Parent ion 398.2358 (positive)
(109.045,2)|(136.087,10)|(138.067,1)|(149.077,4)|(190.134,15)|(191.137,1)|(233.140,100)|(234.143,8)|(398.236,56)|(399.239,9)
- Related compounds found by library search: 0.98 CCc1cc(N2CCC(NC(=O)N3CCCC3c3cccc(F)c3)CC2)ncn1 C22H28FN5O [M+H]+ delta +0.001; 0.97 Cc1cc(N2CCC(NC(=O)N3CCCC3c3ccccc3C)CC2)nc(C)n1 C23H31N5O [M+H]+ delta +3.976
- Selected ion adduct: [M+H]+
- From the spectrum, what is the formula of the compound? C22H28FN5O
- Which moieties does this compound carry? urea, benzene ring, piperidine, pyrrolidine, pyrimidine, aryl fluoride
- Structure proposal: Cc1cc(N2CCC(NC(=O)N3CCCC3c3cccc(F)c3)CC2)nc(C)n1
- Instrument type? Bruker timsTOF Pro 2
- CE: 20/40/60 eV combined
- CCS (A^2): 197.6
